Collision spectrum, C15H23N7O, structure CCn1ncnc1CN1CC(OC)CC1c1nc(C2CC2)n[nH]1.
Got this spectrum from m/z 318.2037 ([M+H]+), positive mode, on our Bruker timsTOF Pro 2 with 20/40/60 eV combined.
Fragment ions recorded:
>30%: 221.141. 5-30%: 86.061 136.088 160.088 177.115 189.115 209.140 318.204. <5%: 110.072 112.077.
